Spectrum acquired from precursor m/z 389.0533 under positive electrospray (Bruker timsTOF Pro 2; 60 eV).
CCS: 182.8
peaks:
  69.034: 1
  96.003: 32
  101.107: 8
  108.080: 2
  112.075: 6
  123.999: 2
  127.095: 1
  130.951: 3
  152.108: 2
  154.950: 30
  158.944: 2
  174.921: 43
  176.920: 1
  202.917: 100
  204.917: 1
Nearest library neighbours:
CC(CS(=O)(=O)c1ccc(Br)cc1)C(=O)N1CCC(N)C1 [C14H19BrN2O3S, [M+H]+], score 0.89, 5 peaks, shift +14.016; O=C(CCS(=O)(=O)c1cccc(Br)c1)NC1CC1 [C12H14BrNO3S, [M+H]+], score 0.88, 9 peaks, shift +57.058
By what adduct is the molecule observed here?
[M+H]+
Composition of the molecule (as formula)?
C15H21BrN2O3S
Can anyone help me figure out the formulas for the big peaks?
202.917 C6H4BrOS+; 174.921 C5H4BrS+; 154.950 C6H4Br+; 101.107 C5H13N2+; 96.003 C5H4S+
Substructure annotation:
amide; sulfone; secondary amine; benzene ring; piperazine; aryl bromide
Please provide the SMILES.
CC(CS(=O)(=O)c1ccc(Br)cc1)C(=O)N1CCNCC1C
